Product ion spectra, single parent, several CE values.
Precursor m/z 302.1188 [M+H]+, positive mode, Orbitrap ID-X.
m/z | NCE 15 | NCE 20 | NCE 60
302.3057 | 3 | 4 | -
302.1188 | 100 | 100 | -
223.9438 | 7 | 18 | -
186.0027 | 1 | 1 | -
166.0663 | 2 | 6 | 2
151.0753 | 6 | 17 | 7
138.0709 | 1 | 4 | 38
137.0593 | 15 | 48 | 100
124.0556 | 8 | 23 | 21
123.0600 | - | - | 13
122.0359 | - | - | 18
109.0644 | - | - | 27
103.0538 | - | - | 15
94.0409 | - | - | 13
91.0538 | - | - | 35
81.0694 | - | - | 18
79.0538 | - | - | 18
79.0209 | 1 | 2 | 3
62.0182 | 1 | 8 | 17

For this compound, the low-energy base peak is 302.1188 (C17H17FNO3+) and the high-energy base peak is 137.0593 (C8H9O2+).
fragments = 151.0753 C9H11O2+, 138.0709 C8H9FN+, 137.0593 C8H9O2+, 124.0556 C7H7FN+, 122.0359 C7H6O2+, 109.0644 C7H9O+, 103.0538 C8H7+, 94.0409 C6H6O+
formula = C17H16FNO3
smiles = COc1cccc2c1OC(C)C(=O)N(c1ccccc1F)C2
